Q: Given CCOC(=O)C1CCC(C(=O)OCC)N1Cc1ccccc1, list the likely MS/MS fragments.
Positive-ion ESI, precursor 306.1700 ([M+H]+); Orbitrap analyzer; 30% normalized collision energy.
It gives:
pic 91.054 / 100 (C7H7+); pic 214.108 / 7 (C10H16NO4+); pic 232.133 / 10 (C14H18NO2+); pic 306.170 / 4 (C17H24NO4+)
